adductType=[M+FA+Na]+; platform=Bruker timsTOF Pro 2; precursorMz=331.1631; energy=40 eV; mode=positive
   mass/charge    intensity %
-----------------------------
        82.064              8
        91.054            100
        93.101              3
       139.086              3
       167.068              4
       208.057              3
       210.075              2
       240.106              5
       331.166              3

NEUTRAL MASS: 262.1681
FORMULA: C15H22N2O2
SMILES: c1(NC(=O)CCC(=O)NCCC)c(C)cccc1C
